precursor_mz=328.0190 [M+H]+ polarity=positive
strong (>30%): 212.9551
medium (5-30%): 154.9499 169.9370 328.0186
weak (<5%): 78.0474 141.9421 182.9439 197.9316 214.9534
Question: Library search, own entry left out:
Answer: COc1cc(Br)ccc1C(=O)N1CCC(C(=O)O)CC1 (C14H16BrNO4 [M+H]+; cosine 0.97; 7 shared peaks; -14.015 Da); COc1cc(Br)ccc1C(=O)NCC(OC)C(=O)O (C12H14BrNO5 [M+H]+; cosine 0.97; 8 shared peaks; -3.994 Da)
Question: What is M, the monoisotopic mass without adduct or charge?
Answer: 327.0106
Question: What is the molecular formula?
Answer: C13H14BrNO4
Question: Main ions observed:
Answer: 212.9551 C8H6BrO2+, 197.9316 C7H3BrO2+, 169.9370 C6H3BrO+, 154.9499 C6H4Br+
Question: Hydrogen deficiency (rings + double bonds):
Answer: 7
Question: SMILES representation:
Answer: Brc1ccc(C(=O)N2CCC(C(=O)O)C2)c(OC)c1
Question: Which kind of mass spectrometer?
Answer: Bruker timsTOF Pro 2
Question: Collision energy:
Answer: 20/40/60 eV combined
Question: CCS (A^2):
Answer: 164.5
